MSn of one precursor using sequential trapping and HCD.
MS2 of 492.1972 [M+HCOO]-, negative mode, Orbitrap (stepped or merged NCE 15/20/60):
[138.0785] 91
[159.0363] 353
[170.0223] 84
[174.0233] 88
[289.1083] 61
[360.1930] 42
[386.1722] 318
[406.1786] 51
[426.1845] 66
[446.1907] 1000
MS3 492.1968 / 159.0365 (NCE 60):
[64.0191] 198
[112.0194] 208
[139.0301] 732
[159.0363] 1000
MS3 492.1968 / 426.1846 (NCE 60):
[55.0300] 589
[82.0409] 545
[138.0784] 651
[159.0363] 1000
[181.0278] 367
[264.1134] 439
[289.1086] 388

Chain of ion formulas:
C22H25F3N7O3-, minus C13H21F2N5O3 gives C9H4FN2-
C22H25F3N7O3-, minus CH3FO2 gives C21H22F2N7O-
Give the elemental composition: C21H24F3N7O
Annotated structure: n1c(C)nc(NC2CCCC(C(=O)NCc3ccc(C#N)cc3C(F)(F)F)C2)nc1NC
